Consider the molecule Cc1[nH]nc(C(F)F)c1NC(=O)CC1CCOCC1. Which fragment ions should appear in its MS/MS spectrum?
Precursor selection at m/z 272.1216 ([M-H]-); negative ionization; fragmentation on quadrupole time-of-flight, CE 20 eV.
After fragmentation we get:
# high [above 30% of base peak]
232.109
# mid [5-30%]
252.116	147.044
# low [below 5%]
139.076
Ion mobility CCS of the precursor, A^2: 159.9
